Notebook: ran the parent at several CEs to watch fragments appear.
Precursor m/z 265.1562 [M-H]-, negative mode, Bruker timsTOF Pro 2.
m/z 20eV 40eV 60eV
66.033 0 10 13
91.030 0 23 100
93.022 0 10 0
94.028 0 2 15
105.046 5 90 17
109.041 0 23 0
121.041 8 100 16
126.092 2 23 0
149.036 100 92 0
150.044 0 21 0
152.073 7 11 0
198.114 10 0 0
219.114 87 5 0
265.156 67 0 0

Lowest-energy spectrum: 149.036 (C7H5N2O2-) on top. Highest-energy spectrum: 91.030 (C5H3N2-) on top.
{"formula": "C14H22N2O3", "smiles": "CCOC1CC(O)(CNC(=O)c2ccc[nH]2)C1(C)C"}
